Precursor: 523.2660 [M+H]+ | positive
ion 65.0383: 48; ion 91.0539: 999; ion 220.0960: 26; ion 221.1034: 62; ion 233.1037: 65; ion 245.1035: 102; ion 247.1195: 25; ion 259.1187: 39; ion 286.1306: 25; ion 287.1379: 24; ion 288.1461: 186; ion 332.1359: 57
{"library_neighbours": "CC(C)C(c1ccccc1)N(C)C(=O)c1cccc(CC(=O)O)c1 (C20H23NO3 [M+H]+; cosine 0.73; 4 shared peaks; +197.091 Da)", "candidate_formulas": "C20H44Cl2N4O7 (0.0 ppm), C25H42ClF2N2O3P (-0.5 ppm), C27H34N6O5 (-0.7 ppm), C20H45ClFN4O4PS (+3.0 ppm), C16H35F4N10O3P (+3.8 ppm); 138 CHNOPSFCl formulas within 5 ppm", "formula": "C27H34N6O5", "fragments": "332.1359 C15H18N5O4+; 288.1461 C14H18N5O2+; 259.1187 C13H15N4O2+; 245.1035 C12H13N4O2+; 233.1037 C11H13N4O2+; 221.1034 C10H13N4O2+; 91.0539 C7H7+", "smiles": "O(C)c1cc2nc(N3CCN(C(=O)OCc4ccccc4)C(C(=O)NC(C)(C)C)C3)nc(N)c2cc1OC", "instrument": "Orbitrap ID-X", "collision_energy": "60% (normalized)"}
